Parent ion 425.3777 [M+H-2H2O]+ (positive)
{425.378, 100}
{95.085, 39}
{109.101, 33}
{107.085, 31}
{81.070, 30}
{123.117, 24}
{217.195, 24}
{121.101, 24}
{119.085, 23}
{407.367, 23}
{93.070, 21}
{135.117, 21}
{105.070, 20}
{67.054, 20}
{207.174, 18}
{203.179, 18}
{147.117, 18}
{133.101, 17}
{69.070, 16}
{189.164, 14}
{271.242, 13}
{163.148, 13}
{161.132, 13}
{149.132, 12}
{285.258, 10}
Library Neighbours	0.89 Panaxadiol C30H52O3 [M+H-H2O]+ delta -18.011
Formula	C30H52O3
Precursor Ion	C30H49O+
Fragments	217.195 C16H25+; 123.117 C9H15+; 121.101 C9H13+; 119.085 C9H11+; 109.101 C8H13+; 107.085 C8H11+; 95.085 C7H11+; 81.070 C6H9+
Smiles	CC(C)=CCCC(C)(O)C1CCC2(C)C1C(O)CC1C3(C)CCC(O)C(C)(C)C3CCC12C
Name	Protopanaxadiol
Main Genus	Betula
Instrument	Orbitrap ID-X, MSn scans merged into one pseudo-MS2
Collision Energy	stepped or merged NCE 20/30/40/60
